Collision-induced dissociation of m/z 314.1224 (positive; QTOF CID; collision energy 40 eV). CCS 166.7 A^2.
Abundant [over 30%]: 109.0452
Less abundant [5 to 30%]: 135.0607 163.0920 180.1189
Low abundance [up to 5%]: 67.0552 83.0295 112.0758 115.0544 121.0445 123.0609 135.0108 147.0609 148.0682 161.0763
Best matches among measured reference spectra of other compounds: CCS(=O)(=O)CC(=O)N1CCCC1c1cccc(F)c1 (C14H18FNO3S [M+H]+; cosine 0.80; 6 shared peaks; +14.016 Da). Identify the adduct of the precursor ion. [M+H]+. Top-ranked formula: C15H20FNO3S. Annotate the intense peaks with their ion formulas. 180.1189 C11H15FN+, 163.0920 C11H12F+, 148.0682 C10H9F+, 147.0609 C10H8F+, 135.0607 C9H8F+, 123.0609 C8H8F+, 112.0758 C6H10NO+, 109.0452 C7H6F+. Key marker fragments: 109.0452 = fluorobenzyl. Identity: 2-(ethanesulfonyl)-1-{2-[(4-fluorophenyl)methyl]pyrrolidin-1-yl}ethan-1-one. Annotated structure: CCS(=O)(=O)CC(=O)N1CCCC1Cc1ccc(F)cc1.
